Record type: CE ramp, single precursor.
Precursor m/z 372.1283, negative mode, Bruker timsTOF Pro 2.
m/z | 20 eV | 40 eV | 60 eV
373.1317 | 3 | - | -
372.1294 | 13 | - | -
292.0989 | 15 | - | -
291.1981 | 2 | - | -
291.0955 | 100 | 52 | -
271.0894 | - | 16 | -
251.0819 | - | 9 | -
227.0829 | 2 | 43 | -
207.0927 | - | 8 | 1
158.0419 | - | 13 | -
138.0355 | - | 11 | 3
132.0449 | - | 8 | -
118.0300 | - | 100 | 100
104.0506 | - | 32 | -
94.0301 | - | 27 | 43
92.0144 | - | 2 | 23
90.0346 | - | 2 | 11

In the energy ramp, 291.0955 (C15H13F2N2O2-) starts as the base peak and 118.0300 (C7H4NO-) ends as it.
Anyone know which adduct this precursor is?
[M-H]-
Write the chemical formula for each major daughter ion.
291.0955 C15H13F2N2O2-; 271.0894 C15H12FN2O2-; 227.0829 C13H11N2O2-; 158.0419 C7H6F2NO-; 118.0300 C7H4NO-; 104.0506 C7H6N-; 94.0301 C5H4NO-; 92.0144 C5H2NO-
Q: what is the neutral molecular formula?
C18H17F2N5O2
Suggested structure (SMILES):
O=C(c1cccc(OCC(F)F)n1)N(Cc1ccccc1)Cc1c[nH]nn1
